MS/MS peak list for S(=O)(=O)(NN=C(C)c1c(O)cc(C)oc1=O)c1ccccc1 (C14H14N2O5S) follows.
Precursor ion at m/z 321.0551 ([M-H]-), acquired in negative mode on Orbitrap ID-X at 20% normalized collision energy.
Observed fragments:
321.054;40%, 237.033;7%, 179.045;56%, 151.039;8%, 141.001;100%, 123.044;11%, 109.029;2%, 107.050;37%
